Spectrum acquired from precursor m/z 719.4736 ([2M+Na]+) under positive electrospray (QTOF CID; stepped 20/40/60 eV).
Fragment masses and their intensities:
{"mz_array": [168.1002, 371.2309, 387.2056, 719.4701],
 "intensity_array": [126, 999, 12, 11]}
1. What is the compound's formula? C20H32N2O3
2. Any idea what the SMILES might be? CCC(C)(C)c1ccc(CNC(=O)N(C)CC2(O)CCOCC2)cc1
